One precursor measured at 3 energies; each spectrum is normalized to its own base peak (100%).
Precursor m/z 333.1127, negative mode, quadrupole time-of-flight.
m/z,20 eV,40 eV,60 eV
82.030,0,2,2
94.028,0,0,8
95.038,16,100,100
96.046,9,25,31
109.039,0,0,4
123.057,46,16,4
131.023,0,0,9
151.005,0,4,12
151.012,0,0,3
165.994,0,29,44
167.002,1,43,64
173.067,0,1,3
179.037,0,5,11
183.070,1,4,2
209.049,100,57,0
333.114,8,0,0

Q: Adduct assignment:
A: [M-H]-
Q: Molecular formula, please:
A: C16H19ClN4O2
Q: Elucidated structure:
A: CCCNc1ccc(Cl)cc1NC(=O)Cn1nc(C)ccc1=O
